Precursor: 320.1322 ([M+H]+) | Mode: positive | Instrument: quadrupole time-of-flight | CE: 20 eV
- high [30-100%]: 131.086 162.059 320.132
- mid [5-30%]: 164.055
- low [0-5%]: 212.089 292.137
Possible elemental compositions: C17H21NO3S (+2.2 ppm), C10H18FN7O2S (+7.1 ppm), C10H21F3N3O3P (-7.3 ppm), C8H20F2N5O4P (+8.9 ppm), C14H23Cl2N3O (+9.7 ppm); 42 CHNOPSFCl formulas within 10 ppm. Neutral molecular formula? C17H21NO3S. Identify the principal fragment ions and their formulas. 162.059 C6H12NO2S+, 131.086 C10H11+. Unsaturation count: 8. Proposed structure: O=C(Cc1cccc(C2CC2)c1)N1CC2CS(=O)(=O)CC2C1.
